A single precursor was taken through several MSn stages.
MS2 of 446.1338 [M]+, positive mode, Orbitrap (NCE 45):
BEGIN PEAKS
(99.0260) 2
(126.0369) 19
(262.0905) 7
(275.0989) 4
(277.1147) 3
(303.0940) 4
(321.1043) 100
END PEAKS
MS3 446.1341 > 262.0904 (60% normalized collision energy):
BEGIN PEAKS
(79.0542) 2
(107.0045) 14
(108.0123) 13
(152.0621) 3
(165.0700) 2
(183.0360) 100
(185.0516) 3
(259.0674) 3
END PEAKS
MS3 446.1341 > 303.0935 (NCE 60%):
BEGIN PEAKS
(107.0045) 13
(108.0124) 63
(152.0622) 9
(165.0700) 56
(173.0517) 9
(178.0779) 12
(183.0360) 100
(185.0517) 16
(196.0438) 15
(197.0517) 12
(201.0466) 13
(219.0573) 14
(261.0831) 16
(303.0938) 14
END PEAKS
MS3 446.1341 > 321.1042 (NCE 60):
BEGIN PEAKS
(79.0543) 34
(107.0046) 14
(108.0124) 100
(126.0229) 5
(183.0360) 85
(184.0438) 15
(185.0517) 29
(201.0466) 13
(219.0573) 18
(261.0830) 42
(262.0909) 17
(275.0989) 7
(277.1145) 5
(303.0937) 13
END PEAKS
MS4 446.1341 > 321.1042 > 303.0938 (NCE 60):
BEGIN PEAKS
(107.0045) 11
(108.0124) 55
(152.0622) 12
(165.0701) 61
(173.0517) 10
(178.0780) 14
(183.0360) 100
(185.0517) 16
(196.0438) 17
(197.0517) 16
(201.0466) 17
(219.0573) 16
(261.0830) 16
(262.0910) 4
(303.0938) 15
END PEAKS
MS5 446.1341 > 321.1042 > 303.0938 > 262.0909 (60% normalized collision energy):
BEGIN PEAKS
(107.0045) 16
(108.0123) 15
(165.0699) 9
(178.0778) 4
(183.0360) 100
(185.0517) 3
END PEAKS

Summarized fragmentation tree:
C26H25NO2PS+ -(C6H9NOS)-> C20H16OP+
C26H25NO2PS+ -(C6H7NS)-> C20H18O2P+ -(H2O)-> C20H16OP+ -(C2HO)-> C18H15P+
What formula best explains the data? C26H25NO2PS+. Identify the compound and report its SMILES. Cc1ncsc1CCOC(=O)C[P+](c1ccccc1)(c1ccccc1)c1ccccc1.
